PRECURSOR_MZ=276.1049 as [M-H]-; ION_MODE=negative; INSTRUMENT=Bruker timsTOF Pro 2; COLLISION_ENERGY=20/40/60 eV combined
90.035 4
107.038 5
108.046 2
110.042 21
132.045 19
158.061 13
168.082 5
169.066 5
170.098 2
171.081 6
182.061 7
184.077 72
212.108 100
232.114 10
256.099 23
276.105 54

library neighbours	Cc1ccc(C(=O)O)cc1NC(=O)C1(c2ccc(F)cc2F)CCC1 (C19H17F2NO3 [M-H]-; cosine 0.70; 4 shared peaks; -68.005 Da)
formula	C15H16FNO3
precursor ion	C15H15FNO3-
groups	carboxylic acid; amide; benzene ring; aryl fluoride
smiles	O=C(CC1=CCCCC1)Nc1cc(C(=O)O)ccc1F
name	3-[2-(cyclohex-1-en-1-yl)acetamido]-4-fluorobenzoic acid
